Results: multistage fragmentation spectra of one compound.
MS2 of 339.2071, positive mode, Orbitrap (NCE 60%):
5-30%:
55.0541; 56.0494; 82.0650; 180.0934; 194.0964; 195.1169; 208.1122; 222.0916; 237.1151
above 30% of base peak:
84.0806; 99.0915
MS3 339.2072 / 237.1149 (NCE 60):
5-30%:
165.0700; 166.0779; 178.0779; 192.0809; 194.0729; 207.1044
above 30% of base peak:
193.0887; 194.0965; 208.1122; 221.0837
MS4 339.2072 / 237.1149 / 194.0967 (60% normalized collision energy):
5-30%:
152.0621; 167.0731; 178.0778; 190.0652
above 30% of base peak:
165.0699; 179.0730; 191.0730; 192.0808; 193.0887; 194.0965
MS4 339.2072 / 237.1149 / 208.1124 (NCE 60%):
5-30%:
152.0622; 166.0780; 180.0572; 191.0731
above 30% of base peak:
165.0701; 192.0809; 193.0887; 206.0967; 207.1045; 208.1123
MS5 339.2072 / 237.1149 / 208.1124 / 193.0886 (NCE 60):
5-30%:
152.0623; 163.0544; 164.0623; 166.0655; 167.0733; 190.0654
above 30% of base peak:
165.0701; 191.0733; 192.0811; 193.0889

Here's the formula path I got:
C21H27N2O2+, minus C5H12NO gives C16H15NO+, minus C2H3O gives C14H12N+
C21H27N2O2+, minus C5H12NO gives C16H15NO+, minus CHO gives C15H14N+, minus CH3 gives C14H11N+
Which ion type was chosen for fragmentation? [M+H]+
What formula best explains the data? C21H26N2O2
Structure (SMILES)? Cc1cccc(C(O)(C(=O)NN2CCCCC2)c2cccc(C)c2)c1
